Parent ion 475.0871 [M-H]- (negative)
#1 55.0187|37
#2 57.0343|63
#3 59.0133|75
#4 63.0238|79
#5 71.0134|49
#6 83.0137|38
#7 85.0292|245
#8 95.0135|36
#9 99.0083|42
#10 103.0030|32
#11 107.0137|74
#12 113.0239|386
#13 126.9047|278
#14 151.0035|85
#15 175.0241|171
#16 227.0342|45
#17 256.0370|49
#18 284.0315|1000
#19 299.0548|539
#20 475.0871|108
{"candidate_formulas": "C22H25ClF3O2PS (-2.0 ppm), C22H20O12 (-2.3 ppm), C32H13FN2O2 (-3.6 ppm), C14H28Cl2F2N2O7S (-3.9 ppm), C12H23ClFN8O5PS (+4.5 ppm); 232 CHNOPSFCl formulas within 5 ppm", "formula": "C22H20O12", "diagnostic_ions": "175.0241 = glucuronate minus water; 151.0035 = flavonoid A-ring RDA ion (1,3A-); 113.0239 = hexuronic-acid or hexose ring fragment; 59.0133 = acetate or sugar cross-ring ion", "rdbe": "13", "class": "Flavonoid glycosides", "smiles": "O=C(O)C1OC(Oc2cc(O)c3c(=O)cc(-c4ccc(OC)c(O)c4)oc3c2)C(O)C(O)C1O", "name": "DiosMetin 7-O-beta-D-Glucuronide", "instrument": "Orbitrap ID-X, MSn scans merged into one pseudo-MS2", "collision_energy": "merged NCE 20/30/40/60"}
